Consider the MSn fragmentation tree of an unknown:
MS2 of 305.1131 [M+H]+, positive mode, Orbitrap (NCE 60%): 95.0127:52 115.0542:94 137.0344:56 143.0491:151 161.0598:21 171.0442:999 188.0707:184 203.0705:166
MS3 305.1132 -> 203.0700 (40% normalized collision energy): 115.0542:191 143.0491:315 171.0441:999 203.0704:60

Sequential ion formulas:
C15H17N2O5+ -(C3H6N2O2)-> C12H11O3+
FORMULA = C15H16N2O5
SMILES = COC(=O)C1C2c3ccccc3OC1(C)NC(=O)N2C(C)=O
NAME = (Chimeric precursor selection)
